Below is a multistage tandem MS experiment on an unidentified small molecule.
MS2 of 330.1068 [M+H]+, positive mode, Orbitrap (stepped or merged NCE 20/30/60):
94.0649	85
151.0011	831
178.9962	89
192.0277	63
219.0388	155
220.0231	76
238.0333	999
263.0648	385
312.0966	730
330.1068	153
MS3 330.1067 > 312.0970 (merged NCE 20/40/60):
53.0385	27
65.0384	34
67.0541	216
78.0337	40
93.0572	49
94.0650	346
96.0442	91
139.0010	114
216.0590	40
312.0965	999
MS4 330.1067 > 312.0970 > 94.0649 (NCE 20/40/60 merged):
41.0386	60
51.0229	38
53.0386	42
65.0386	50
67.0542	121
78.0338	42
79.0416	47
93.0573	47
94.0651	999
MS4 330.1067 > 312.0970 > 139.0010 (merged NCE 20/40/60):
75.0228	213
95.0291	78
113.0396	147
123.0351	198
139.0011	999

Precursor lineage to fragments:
C17H17FN3OS+ -(H2O)-> C17H15FN3S+ -(C11H7FN2S)-> C6H8N+
Deduce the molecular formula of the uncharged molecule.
C17H16FN3OS
Annotated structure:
c1cccn1CCNC(=O)c1nc(C)sc1-c1ccc(F)cc1
What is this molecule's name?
5-(4-fluorophenyl)-2-methyl-N-[2-(1H-pyrrol-1-yl)ethyl]-1,3-thiazole-4-carboxamide
